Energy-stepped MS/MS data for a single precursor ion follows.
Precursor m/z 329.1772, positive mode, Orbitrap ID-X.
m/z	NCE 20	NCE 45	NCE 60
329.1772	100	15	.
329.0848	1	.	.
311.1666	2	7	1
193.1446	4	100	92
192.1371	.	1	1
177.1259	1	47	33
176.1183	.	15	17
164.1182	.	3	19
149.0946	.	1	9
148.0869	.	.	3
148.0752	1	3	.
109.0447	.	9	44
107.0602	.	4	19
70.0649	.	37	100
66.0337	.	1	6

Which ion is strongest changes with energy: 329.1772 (C18H22FN4O+) at the low end, 70.0649 (C4H8N+) at the high end.
ADDUCT: [M+H]+
FRAGMENTS: 193.1446 C10H17N4+, 177.1259 C10H15N3+, 176.1183 C10H14N3+, 164.1182 C9H14N3+, 109.0447 C7H6F+, 107.0602 C6H7N2+, 70.0649 C4H8N+
FORMULA: C18H21FN4O
SMILES: Cc1cc(N2CCCC2)nc(CNC(=O)Cc2ccc(F)cc2)n1
